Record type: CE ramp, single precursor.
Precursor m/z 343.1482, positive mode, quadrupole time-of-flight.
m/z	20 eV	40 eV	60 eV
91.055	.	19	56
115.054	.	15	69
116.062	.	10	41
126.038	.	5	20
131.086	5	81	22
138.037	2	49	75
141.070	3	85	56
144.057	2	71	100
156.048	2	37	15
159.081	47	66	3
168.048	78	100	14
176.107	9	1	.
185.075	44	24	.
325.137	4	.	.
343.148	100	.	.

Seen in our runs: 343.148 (C19H23N2O2S+) tops the low-energy scan, 144.057 (C10H8O+) tops the high-energy scan.
ADDUCT	[M+H]+
FORMULA	C19H22N2O2S
SMILES	CC1(c2ccccc2)CC1C(=O)NCCc1nc2c(s1)COCC2
